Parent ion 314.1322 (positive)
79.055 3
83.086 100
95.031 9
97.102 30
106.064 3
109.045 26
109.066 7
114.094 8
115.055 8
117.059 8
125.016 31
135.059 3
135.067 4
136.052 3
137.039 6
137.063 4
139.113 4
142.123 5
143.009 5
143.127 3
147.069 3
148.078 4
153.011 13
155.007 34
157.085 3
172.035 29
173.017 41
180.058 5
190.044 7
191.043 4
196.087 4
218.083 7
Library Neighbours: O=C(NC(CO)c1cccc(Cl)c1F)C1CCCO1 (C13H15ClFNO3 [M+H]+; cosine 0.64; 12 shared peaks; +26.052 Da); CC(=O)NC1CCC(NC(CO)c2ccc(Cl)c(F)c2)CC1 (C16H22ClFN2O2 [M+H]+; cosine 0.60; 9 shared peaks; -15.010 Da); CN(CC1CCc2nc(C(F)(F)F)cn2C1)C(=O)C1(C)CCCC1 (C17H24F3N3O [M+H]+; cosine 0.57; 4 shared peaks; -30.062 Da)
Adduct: [M+H]+
Formula: C16H21ClFNO2
Diagnostic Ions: 125.016 = chlorobenzyl; 109.045 = fluorobenzyl
Smiles: CC1(CC(=O)NC(CO)c2cccc(Cl)c2F)CCCC1
Name: N-[1-(3-chloro-2-fluorophenyl)-2-hydroxyethyl]-2-(1-methylcyclopentyl)acetamide
Instrument: Bruker timsTOF Pro 2
Collision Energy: 40 eV
Ccs: 173.3
